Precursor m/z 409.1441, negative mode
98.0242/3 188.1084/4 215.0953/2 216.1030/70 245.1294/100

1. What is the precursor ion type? [M+HCOO]-
2. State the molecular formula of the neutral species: C18H24N2O4S
3. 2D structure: CCC(NC(=O)C1CC(=O)N(C2CCS(=O)(=O)C2)C1)c1ccccc1
4. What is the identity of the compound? 1-(1,1-dioxo-1lambda6-thiolan-3-yl)-5-oxo-N-(1-phenylpropyl)pyrrolidine-3-carboxamide
5. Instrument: Bruker timsTOF Pro 2
6. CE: 40 eV
7. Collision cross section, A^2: 195.9
